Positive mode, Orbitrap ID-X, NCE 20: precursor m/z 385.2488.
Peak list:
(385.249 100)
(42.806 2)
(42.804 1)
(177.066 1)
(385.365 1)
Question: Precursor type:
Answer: [M+H]+
Question: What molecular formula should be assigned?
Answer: C23H32N2O3
Question: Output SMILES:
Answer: c1c(O)c2c(c3c1CN=C3N)OC1(C2)C(C)CCC2C(C)(C)C(O)CCC21C
